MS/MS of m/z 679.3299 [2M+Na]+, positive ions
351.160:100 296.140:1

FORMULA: C18H21FN4O
INSTRUMENT: Bruker timsTOF Pro 2
COLLISION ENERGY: 40 eV
CCS: 257.3
